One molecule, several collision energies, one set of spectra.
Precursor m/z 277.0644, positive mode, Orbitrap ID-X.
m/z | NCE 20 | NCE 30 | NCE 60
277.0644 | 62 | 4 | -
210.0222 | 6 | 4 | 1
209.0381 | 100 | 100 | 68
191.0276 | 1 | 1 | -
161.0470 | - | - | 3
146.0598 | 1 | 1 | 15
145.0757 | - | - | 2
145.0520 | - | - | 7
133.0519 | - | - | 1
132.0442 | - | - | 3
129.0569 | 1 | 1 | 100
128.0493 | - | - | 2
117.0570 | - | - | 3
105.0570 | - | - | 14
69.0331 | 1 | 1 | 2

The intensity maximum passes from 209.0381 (C9H9N2O2S+) at low energy to 129.0569 (C9H7N+) at high energy.
{"adduct": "[M+H]+", "fragments": "209.0381 C9H9N2O2S+, 129.0569 C9H7N+", "formula": "C13H12N2O3S", "smiles": "O=C(NS(=O)(=O)c1cccc2ncccc12)C1CC1"}
